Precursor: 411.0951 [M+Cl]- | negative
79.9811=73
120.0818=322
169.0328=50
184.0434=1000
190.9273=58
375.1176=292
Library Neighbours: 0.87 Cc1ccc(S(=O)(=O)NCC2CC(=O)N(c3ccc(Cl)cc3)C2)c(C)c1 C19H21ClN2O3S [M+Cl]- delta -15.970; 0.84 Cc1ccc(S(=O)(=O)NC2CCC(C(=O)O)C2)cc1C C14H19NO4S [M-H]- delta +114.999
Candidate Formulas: C19H21FN2O3S (0.0 ppm), C13H29ClN2O4S2 (-0.1 ppm), C18H23ClF2O4 (+1.1 ppm), C12H21FN8OS2 (-1.8 ppm), C14H28Cl2FN2O2P (+2.0 ppm); 66 CHNOPSFCl formulas within 5 ppm
Formula: C19H21FN2O3S
Precursor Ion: C19H21ClFN2O3S-
Neutral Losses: ClH (hydrogen chloride) to 375.1176
Groups: lactam; sulfonamide; benzene ring; aryl fluoride
Smiles: Cc1ccc(S(=O)(=O)NCC2CC(=O)N(c3ccc(F)cc3)C2)cc1C
Instrument: Orbitrap ID-X, MSn scans merged into one pseudo-MS2
Collision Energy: NCE 15/20/40/60 merged
